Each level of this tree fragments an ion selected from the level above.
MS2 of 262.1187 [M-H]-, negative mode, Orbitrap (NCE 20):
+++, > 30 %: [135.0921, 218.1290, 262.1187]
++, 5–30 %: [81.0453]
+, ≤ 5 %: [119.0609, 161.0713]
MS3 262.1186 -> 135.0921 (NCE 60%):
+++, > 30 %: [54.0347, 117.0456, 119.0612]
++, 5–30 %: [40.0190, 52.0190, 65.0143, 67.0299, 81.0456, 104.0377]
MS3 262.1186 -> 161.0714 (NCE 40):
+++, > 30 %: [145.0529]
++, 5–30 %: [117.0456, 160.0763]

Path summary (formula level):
C13H16N3O3- -(C5H5NO3)-> C8H11N2-
C13H16N3O3- -(C4H7NO2)-> C9H9N2O-
Formula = C13H17N3O3
Smiles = Cn1nccc1C1C(C(=O)O)CCC(=O)N1C1CC1
